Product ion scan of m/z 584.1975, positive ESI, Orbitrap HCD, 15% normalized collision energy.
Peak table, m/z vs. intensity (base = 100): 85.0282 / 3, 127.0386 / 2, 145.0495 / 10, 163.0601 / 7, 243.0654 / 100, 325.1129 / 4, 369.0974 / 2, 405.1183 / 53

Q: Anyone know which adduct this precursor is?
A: [M+NH4]+
Q: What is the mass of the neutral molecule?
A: 566.1636
Q: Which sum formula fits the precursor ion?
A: C26H34NO14+
Q: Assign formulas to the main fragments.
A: 405.1183 C20H21O9+, 243.0654 C14H11O4+, 145.0495 C6H9O4+
Q: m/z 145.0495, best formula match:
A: C6H9O4+
Q: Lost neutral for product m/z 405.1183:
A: C6H13NO5
Q: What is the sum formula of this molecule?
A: C26H30O14
Q: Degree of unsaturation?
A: 12
Q: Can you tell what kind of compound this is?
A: 2-arylbenzofuran flavonoids
Q: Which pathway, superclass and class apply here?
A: Shikimates and Phenylpropanoids > Isoflavonoids
Q: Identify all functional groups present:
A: phenol, alcohol, glycoside, benzene ring, furan
Q: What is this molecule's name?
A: Mulberroside F
Q: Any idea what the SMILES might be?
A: OCC1OC(Oc2cc(O)cc(-c3cc4ccc(OC5OC(CO)C(O)C(O)C5O)cc4o3)c2)C(O)C(O)C1O
